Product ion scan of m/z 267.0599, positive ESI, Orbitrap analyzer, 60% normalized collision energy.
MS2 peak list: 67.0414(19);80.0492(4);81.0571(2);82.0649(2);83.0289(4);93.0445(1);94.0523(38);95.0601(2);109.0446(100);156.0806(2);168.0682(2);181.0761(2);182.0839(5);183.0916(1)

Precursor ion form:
[M+H]+
What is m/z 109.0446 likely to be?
C7H6F+
Suggest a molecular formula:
C12H11FN2O2S
Double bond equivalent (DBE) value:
8
Detected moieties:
aniline nitrogen; sulfonamide; benzene ring; pyridine; aryl fluoride
Resolved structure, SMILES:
O=S(=O)(Cc1ccc(F)cc1)Nc1cccnc1
